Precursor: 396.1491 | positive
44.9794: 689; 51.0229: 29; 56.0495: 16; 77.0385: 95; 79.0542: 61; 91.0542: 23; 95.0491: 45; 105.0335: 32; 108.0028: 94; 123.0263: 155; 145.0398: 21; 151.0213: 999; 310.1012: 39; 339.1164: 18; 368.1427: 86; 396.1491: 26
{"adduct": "[M+H]+", "formula": "C20H21N5O2S", "smiles": "CSc1ccccc1C(=O)N1CCN(c2ccc3nnn(C)c(=O)c3c2)CC1", "name": "3-methyl-6-{4-[2-(methylsulfanyl)benzoyl]piperazin-1-yl}-3,4-dihydro-1,2,3-benzotriazin-4-one", "instrument": "Orbitrap ID-X, MSn scans merged into one pseudo-MS2", "collision_energy": "NCE 20/30/40/60 merged"}
